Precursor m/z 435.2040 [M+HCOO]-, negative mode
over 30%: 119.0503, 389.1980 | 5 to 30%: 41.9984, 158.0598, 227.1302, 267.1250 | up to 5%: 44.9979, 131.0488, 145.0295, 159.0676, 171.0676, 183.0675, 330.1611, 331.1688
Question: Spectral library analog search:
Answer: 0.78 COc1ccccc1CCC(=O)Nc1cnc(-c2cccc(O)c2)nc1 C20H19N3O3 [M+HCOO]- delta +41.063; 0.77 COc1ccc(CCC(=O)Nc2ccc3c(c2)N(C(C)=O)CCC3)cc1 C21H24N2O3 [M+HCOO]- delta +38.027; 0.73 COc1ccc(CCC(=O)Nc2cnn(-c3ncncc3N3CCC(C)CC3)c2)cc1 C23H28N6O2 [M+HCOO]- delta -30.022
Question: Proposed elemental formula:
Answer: C23H26N4O2
Question: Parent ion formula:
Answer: C24H27N4O4-
Question: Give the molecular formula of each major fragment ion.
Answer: 389.1980 C23H25N4O2-, 227.1302 C13H15N4-, 119.0503 C8H7O-
Question: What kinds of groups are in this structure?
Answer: amide, methoxy, benzene ring, piperidine, pyrimidine
Question: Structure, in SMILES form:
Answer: COc1ccc(CCC(=O)Nc2ccc3ncnc(N4CCCCC4)c3c2)cc1
Question: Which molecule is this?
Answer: 3-(4-METHOXYPHENYL)-N-[4-(PIPERIDIN-1-YL)QUINAZOLIN-6-YL]PROPANAMIDE
Question: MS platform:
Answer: Orbitrap ID-X, MSn scans merged into one pseudo-MS2
Question: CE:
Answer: merged NCE 15/20/40/60
